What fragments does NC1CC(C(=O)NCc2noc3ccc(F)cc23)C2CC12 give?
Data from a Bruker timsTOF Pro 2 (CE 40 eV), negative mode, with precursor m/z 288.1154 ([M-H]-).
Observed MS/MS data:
mz 136.021 rel 999
mz 116.014 rel 54
mz 108.025 rel 126
mz 88.019 rel 67
Collision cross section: 178.4
